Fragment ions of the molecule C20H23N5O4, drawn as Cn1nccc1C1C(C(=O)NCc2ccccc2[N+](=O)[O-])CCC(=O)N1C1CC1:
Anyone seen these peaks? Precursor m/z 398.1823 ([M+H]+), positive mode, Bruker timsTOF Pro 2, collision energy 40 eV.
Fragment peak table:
strong (>30%): 147.0557 [C8H7N2O+] 189.0663 [C10H9N2O2+] 136.0396 [C7H6NO2+] 83.0607 [C4H7N2+] 163.0871 [C9H11N2O+] 121.0764 [C7H9N2+] 138.0918 [C8H12NO+] 164.0712 [C9H10NO2+]
medium (5-30%): 161.0714 [C9H9N2O+] 220.1443 [C12H18N3O+] 135.0920 [C8H11N2+] 78.0470 [C6H6+]
CCS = 189.6
